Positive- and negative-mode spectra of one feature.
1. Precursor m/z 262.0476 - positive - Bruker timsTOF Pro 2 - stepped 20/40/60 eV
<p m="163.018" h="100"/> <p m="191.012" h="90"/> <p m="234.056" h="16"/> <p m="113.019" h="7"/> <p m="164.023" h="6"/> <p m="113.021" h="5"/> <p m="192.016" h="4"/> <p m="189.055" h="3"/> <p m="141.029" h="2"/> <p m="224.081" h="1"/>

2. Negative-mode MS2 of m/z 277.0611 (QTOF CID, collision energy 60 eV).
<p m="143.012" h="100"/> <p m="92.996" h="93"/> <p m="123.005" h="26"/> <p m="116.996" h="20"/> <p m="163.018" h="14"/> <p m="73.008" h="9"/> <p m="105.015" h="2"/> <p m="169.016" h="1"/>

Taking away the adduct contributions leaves 278.0669 from 262.0476 as [M+H-NH3]+; 278.0684 from 277.0611 as [M-H]-.
Formula	C11H10F4N2O2
Fragments	from the [M+H-NH3]+ precursor, 191.012 C8H3F4O+; 163.018 C7H3F4+
Smiles	CC(NC(=O)c1cc(F)cc(C(F)(F)F)c1)C(N)=O
